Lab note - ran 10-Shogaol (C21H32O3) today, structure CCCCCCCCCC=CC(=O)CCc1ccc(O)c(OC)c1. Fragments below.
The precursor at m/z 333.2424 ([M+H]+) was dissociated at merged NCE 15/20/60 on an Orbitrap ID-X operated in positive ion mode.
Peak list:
# MZ  norm. int.  Ion
94.0408  0.027  C6H6O+
122.0358  0.113  C7H6O2+
137.0597  1.000  C8H9O2+
